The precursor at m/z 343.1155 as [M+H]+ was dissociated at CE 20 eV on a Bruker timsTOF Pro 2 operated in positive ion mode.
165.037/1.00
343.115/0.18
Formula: C15H22N2O3S2
Precursor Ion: C15H23N2O3S2+
Fragments: 165.037 C9H9OS+
Smiles: CNS(=O)(=O)C1CCN(C(=O)c2csc3c2CCCC3)CC1
